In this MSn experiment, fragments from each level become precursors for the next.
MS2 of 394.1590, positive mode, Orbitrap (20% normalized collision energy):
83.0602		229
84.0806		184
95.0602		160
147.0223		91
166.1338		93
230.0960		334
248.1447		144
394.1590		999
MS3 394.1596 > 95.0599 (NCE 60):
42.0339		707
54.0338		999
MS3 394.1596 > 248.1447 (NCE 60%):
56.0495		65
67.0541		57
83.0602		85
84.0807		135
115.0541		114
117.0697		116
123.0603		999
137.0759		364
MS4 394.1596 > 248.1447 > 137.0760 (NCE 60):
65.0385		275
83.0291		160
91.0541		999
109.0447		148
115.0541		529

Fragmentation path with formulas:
C19H25FN3O3S+ -(C4H6N2O2S)-> C15H19FNO+ -(C6H9NO)-> C9H10F+
adduct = [M+H]+
formula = C19H24FN3O3S
smiles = c1cc(CCC(=O)N2CCC(S(=O)(=O)c3nccn3C)CC2)cc(C)c1F
